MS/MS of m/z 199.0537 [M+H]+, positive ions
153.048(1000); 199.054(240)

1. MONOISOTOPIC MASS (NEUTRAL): 198.0463
2. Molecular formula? C8H10N2O2S
3. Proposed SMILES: Nc1nc2c(s1)CCCC2C(=O)O
4. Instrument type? Orbitrap ID-X
5. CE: 20% (normalized)
